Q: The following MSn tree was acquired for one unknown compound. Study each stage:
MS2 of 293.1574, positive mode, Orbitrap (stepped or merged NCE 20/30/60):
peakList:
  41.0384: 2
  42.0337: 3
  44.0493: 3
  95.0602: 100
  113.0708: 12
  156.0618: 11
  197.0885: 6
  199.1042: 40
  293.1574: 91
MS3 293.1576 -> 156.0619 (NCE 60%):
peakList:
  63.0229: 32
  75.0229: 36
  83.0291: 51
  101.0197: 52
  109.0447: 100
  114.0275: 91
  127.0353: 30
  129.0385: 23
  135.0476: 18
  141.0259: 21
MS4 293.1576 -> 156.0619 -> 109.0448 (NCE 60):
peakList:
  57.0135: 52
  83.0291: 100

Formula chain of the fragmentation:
C15H19F2N4+ -(C7H11N3)-> C8H8F2N+ -(CH2FN)-> C7H6F+
ADDUCT: [M+H]+
FORMULA: C15H18F2N4
SMILES: Cc1cc(CN2CCN(c3cccc(F)c3F)CC2)n[nH]1
